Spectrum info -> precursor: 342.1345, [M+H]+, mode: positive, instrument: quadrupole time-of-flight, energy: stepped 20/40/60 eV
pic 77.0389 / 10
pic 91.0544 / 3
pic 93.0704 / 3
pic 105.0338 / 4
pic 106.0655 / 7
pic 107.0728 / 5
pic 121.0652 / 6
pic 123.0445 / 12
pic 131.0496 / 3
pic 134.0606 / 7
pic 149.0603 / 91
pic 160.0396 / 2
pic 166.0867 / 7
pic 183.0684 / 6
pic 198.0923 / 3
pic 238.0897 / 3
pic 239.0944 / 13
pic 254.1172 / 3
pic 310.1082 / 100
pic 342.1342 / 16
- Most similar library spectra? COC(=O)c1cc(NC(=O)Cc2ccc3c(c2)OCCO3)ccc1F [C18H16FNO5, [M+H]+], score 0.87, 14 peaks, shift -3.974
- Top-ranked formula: C19H19NO5
- Assign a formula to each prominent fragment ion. 310.1082 C18H16NO4+, 149.0603 C9H9O2+, 123.0445 C7H7O2+, 106.0655 C7H8N+, 77.0389 C6H5+
- Substructure-indicative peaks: 105.0338 = benzoyl, 91.0544 = benzyl/tropylium, 77.0389 = phenyl
- Functional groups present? ester; amide; methoxy; benzene ring
- Compound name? methyl 3-[2-(2,3-dihydro-1,4-benzodioxin-6-yl)acetamido]-4-methylbenzoate
- Structure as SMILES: COC(=O)c1ccc(C)c(NC(=O)Cc2ccc3c(c2)OCCO3)c1
